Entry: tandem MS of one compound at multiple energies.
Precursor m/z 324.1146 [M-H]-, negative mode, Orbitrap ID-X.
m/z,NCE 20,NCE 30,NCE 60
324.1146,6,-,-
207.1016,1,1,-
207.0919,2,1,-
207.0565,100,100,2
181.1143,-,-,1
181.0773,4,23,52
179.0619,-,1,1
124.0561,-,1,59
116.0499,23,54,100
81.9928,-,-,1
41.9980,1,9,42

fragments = 116.0499 C8H6N-, 41.9980 CNO-
formula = C18H16FN3O2
smiles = Cc1ccc(NC(=O)CNC(=O)c2c[nH]c3ccccc23)cc1F
